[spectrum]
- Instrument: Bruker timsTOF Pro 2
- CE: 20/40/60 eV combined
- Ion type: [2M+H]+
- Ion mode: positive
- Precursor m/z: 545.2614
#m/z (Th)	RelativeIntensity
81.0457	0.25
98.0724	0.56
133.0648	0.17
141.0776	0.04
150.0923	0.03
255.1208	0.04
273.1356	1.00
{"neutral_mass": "272.1273", "precursor_ion": "C28H33N8O4+", "formula": "C14H16N4O2", "smiles": "O=C(NCc1cc[nH]n1)NC1c2ccccc2CC1O"}
